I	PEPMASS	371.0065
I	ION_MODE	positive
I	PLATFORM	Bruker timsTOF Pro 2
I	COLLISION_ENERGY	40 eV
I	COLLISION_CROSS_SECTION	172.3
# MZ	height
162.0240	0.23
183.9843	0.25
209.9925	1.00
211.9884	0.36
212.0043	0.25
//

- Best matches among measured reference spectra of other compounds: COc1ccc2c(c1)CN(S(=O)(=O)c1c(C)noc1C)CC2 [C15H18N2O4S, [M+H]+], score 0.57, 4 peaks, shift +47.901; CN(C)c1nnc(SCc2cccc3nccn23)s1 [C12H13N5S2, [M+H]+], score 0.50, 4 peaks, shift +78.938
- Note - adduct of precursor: [M+H]+
- Calculate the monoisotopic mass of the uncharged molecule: 369.9987
- Based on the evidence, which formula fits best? C14H15BrN2O3S
- Structure, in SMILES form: Cc1noc(C)c1S(=O)(=O)N1CCc2cc(Br)ccc2C1
